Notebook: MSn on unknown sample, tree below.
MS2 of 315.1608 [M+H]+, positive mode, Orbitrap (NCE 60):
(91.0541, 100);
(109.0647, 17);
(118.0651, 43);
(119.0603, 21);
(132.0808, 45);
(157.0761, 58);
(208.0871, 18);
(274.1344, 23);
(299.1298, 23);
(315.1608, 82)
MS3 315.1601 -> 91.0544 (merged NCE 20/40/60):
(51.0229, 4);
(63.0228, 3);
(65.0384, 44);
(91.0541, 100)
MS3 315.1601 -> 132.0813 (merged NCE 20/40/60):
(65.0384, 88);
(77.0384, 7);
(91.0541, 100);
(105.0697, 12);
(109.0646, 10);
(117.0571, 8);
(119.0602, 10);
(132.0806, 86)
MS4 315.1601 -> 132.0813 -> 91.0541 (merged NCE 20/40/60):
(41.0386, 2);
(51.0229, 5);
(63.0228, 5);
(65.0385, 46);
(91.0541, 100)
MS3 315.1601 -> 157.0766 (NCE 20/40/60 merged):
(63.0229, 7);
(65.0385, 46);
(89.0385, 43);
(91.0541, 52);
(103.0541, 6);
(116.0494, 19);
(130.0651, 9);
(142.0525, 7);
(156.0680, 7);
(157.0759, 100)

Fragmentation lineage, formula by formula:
C20H19N4+ -(C13H12N4)-> C7H7+
Determine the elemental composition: C20H18N4. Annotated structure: Cc1ccc(-c2nnc(C)c3nn(-c4ccc(C)cc4)cc23)cc1.
